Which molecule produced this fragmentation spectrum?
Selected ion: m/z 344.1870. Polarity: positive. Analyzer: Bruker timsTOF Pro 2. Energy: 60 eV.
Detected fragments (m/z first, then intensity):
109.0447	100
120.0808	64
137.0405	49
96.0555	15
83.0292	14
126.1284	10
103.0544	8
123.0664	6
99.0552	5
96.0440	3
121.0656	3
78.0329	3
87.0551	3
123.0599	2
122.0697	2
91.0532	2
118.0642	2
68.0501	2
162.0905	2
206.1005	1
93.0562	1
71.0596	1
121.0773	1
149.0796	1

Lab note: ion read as [M+H]+, so M = 344.1870 - 1.0073 = 343.1797 Da.
Formula: C18H22FN5O, -3.2 ppm, RDBE 10 (one of 38 candidates at 10 ppm).
Diagnostic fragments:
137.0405 C8H6FO+, loss of C10H17N5
120.0808 C8H10N+, loss of C10H13FN4O
109.0447 C7H6F+, loss of C11H17N5O; fluorobenzyl
103.0544 C8H7+, loss of C10H16FN5O
96.0555 C4H6N3+, loss of C14H17FN2O
So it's Cc1ccc(F)cc1C(=O)N1CCC(N(C)Cc2nccc(N)n2)C1, which fits C18H22FN5O.
Isomers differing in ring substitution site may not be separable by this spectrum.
